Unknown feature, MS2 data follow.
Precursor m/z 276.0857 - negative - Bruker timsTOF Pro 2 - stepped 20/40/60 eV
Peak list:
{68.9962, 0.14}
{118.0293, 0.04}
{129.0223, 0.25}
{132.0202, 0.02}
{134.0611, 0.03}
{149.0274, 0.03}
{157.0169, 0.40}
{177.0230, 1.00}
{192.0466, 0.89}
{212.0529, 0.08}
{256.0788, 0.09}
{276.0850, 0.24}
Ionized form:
[M-H]-
What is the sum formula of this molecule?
C12H14F3NO3
Proposed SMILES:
COc1ccc(C(NC(=O)C(C)O)C(F)(F)F)cc1
